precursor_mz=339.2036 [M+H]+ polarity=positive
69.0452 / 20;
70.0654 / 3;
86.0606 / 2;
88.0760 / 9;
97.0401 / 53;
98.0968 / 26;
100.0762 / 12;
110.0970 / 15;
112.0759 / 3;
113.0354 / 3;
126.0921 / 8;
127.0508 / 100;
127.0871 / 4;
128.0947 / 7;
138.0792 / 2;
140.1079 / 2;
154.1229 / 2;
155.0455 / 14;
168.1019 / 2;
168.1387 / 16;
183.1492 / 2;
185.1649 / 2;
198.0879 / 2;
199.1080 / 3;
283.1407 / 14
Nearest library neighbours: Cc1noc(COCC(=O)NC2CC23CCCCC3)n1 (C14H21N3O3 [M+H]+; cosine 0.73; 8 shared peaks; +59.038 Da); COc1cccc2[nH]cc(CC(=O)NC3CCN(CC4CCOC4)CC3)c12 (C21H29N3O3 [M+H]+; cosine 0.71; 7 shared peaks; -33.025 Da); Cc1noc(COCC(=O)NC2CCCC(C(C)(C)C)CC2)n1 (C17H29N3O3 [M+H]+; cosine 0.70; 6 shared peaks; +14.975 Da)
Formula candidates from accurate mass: C16H26N4O4 (+2.7 ppm), C14H28F2N4OS (+3.4 ppm), C18H30ClF3 (-7.4 ppm); 27 CHNOPSFCl formulas within 10 ppm
Formula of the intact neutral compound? C16H26N4O4
Parent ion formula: C16H27N4O4+
Indicative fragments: 100.0762 = methylene-morpholinium
Functional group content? amide; tertiary amine; morpholine; pyrrolidine
Any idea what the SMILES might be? CCC1CN(C(=O)COCc2nc(C)no2)CC1N1CCOCC1
MS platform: Bruker timsTOF Pro 2
CE: 40 eV
CCS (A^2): 171.3
